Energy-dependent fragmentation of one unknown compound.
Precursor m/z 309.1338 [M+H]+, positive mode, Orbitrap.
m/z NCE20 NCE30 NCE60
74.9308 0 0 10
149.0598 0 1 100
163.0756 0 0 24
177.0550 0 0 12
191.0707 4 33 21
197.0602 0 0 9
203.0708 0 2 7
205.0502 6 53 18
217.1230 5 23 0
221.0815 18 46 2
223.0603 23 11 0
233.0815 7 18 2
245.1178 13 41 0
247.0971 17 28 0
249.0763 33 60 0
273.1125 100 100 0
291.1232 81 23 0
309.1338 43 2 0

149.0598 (C9H9O2+) becomes the base peak at high energy, while 273.1125 (C16H17O4+) holds that role at low energy.
Q: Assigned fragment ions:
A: 291.1232 C16H19O5+; 273.1125 C16H17O4+; 249.0763 C13H13O5+; 247.0971 C14H15O4+; 245.1178 C15H17O3+; 233.0815 C13H13O4+; 221.0815 C12H13O4+; 217.1230 C14H17O2+
Q: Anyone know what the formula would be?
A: C16H20O6
Q: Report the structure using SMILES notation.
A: COc1cc(OC)c2c(=O)oc(CC(O)CC(C)O)cc2c1
